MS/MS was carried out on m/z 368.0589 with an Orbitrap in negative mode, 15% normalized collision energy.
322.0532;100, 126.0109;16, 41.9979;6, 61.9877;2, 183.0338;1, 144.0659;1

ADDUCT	[M+HCOO]-
FORMULA	C13H14ClN5OS
FRAGMENTS	322.0532 C13H13ClN5OS-, 126.0109 C6H5ClN-, 41.9979 CNO-
SMILES	Cc1nnc(N2CC(NC(=O)Nc3cccc(Cl)c3)C2)s1
